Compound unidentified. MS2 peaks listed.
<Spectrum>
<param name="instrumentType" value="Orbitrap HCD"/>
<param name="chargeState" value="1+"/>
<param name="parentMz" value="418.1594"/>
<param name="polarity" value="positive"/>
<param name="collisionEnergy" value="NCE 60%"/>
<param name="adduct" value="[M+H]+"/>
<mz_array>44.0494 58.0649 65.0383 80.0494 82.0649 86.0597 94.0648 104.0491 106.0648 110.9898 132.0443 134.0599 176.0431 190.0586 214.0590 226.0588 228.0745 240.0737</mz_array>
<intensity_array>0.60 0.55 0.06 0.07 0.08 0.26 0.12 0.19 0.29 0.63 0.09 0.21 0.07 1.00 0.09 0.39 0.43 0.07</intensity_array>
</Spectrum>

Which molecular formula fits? C19H18F3N7O. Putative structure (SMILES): C(F)(F)(F)c1ccnc(N2CC3CN(C(=O)Cn4nnc5ccccc54)CC3C2)n1.
